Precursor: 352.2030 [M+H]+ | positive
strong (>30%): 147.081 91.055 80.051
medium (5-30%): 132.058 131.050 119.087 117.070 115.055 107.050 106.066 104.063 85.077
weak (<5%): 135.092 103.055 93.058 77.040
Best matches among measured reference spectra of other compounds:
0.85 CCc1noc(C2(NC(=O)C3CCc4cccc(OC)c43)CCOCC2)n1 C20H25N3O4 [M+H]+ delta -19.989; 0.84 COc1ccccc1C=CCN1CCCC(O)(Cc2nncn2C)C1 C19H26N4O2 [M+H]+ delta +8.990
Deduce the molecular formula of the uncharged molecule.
C21H25N3O2
Assigned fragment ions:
147.081 C10H11O+; 91.055 C7H7+; 80.051 C5H6N+
Give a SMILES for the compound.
COc1ccc2c(c1)CCC2C(=O)N1CCN(Cc2ccncc2)CC1
What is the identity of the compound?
1-(5-methoxy-2,3-dihydro-1H-indene-1-carbonyl)-4-[(pyridin-4-yl)methyl]piperazine
Instrument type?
Bruker timsTOF Pro 2
Energy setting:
60 eV
CCS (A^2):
178.1
